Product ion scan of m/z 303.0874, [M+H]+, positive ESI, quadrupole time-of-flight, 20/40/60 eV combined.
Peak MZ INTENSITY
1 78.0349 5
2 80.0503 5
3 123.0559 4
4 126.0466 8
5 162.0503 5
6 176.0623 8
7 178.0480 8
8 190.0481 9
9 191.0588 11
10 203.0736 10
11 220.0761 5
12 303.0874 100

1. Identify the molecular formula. C12H10F4N4O
2. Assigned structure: Fc1cnc(NCc2ccnc(OCC(F)(F)F)c2)nc1
3. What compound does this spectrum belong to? 5-fluoro-N-{[2-(2,2,2-trifluoroethoxy)pyridin-4-yl]methyl}pyrimidin-2-amine
